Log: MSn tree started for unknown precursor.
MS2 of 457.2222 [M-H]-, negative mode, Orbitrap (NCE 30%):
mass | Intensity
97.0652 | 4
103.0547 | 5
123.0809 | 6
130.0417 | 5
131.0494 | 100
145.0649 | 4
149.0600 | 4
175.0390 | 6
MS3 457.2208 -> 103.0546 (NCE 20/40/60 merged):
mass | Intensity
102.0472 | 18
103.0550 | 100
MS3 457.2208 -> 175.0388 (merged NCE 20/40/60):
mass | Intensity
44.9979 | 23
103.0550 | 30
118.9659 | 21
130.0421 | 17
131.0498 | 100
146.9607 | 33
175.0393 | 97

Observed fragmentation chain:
C26H33O7- -(C18H26O7)-> C8H7-
C26H33O7- -(C16H26O4)-> C10H7O3-
Q: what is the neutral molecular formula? C26H34O7
What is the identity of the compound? fumagillin
Suggested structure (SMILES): COC1C(OC(=O)C=CC=CC=CC=CC(=O)O)CCC2(CO2)C1C1(C)OC1CC=C(C)C
Reported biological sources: Aspergillus fumigatus, Aspergillus terreus
